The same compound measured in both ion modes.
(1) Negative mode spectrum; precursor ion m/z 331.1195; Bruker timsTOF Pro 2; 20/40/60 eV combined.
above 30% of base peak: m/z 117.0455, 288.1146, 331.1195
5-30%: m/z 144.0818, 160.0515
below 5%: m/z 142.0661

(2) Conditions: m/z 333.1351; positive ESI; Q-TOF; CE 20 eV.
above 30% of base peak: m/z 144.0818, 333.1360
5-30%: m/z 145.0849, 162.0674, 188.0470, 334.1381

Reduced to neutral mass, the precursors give 332.1268 from 331.1195 as [M-H]-; 332.1278 from 333.1351 as [M+H]+.
formula	C19H16N4O2
fragments	from the [M+H]+ precursor, 188.0470 C9H6N3O2+; 162.0674 C8H8N3O+; 144.0818 C10H10N+
smiles	Cc1ccc2c(CC(=O)Nc3ccc(-c4nnco4)cc3)c[nH]c2c1
